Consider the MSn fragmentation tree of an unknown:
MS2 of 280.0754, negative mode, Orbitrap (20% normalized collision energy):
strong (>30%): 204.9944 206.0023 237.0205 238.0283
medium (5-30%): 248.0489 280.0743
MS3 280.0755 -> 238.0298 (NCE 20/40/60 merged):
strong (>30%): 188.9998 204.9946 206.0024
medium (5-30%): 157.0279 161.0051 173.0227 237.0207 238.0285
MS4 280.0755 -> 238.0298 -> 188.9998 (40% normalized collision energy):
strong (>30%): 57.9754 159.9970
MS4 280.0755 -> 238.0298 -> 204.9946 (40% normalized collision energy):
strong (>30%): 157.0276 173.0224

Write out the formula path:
C12H14N3O3S- -(C3H6)-> C9H8N3O3S- -(CH5O2)-> C8H3N3OS-
C12H14N3O3S- -(C3H6)-> C9H8N3O3S- -(CH5O)-> C8H3N3O2S-
Adduct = [M-H]-
Formula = C12H15N3O3S
Smiles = CCC[S+]([O-])c1ccc2nc(NC(=O)OC)[nH]c2c1
Name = Ricobendazole
Reported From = Penicillium solitum
